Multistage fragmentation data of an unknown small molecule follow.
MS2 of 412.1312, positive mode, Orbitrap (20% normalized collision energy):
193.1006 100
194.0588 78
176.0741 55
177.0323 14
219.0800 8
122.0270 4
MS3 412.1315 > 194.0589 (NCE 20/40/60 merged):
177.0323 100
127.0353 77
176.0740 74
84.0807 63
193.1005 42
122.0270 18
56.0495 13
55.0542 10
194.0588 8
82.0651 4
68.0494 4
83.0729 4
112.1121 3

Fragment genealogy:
C16H22F4N3O3S+ -(C8H14N2O3S)-> C8H8F4N+
ADDUCT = [M+H]+
FORMULA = C16H21F4N3O3S
SMILES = CCS(=O)(=O)N1CCC(NC(=O)NCc2ccc(F)cc2C(F)(F)F)CC1
